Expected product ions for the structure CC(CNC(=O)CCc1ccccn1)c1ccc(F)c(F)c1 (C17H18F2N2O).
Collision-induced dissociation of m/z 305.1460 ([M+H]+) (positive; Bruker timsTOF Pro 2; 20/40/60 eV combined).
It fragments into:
#mass/charge	Relative	label
78.034	11	C5H4N+
106.065	59	C7H8N+
127.036	6	C7H5F2+
134.061	100	C8H8NO+
305.146	7	C17H19F2N2O+
CCS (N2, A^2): 163.6
